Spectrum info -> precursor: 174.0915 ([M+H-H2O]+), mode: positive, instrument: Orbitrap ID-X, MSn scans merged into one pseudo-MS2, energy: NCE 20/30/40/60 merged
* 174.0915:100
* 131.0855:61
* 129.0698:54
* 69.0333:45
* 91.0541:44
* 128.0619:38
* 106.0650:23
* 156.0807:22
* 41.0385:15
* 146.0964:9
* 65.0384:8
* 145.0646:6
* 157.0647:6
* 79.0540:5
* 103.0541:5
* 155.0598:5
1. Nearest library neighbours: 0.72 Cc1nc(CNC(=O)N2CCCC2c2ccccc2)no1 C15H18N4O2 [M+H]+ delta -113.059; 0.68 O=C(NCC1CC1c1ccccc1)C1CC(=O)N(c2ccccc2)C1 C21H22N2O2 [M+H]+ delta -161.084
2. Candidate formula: C11H13NO2
3. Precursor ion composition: C11H12NO+
4. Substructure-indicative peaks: 91.0541 = benzyl/tropylium
5. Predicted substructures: carboxylic acid; secondary amine; benzene ring; pyrrolidine
6. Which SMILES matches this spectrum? c1ccccc1C1NCCC1C(=O)O
7. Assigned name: 2-phenylpyrrolidine-3-carboxylic acid
